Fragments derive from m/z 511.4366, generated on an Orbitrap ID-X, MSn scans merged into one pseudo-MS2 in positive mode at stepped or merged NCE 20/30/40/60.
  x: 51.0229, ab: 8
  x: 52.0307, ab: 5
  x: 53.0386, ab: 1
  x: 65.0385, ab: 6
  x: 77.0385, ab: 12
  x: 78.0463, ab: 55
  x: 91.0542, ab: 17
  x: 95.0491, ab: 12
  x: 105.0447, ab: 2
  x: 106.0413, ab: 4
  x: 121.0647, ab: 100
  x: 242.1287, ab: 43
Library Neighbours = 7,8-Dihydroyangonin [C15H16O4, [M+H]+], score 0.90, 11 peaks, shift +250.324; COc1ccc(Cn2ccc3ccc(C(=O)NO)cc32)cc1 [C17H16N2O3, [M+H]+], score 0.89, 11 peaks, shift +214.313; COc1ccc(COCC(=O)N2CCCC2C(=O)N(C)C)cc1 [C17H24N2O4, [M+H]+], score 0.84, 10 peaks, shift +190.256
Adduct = [M]+
Formula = C32H55N4O+
Smiles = CCCCCCCCCCCCCCCC[N+](C)(C)CCN(Cc1ccc(OC)cc1)c1ncccn1
Name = thonzonium
